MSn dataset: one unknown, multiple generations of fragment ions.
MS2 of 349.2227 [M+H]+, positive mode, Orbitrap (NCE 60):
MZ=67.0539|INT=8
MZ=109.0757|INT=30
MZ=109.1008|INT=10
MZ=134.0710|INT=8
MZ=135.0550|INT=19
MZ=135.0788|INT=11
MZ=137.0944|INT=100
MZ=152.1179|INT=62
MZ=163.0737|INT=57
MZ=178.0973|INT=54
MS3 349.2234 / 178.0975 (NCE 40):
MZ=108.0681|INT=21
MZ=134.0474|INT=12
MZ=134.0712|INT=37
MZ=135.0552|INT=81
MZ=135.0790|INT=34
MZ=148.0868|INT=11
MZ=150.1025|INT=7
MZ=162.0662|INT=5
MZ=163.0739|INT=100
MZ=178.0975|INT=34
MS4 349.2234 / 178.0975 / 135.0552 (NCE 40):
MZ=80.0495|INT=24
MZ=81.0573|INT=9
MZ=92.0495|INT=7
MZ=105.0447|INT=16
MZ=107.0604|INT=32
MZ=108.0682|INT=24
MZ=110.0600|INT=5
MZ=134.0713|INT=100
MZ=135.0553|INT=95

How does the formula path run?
C18H29N4O3+, minus C9H17NO2 gives C9H12N3O+, minus C2H5N gives C7H7N2O+
Q: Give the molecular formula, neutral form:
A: C18H28N4O3
Q: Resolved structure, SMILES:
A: Cc1ccc(NC(=O)NC(C)C2CC(C(=O)O)C2(C)C)c(N(C)C)n1
